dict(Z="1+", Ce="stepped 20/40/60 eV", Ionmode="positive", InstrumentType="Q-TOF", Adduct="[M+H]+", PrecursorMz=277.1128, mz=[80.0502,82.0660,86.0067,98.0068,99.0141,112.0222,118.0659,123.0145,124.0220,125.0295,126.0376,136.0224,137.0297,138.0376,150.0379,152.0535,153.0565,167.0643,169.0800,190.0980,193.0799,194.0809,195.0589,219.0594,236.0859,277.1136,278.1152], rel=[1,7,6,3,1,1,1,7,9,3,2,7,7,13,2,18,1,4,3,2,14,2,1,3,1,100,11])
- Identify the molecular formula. C13H16N4OS
- What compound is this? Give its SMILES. Cc1nc(O)cc(N2CCC(c3nccs3)CC2)n1
